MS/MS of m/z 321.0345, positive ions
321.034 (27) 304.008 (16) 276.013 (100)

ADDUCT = [M+H]+
NEUTRAL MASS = 320.0273
FORMULA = C13H13BrN4O
GROUPS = amide, benzene ring, pyrrolidine, pyrimidine, aryl bromide
SMILES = NC(=O)C1CCCN1c1ncc2cc(Br)ccc2n1
INSTRUMENT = Orbitrap ID-X
COLLISION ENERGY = NCE 20%
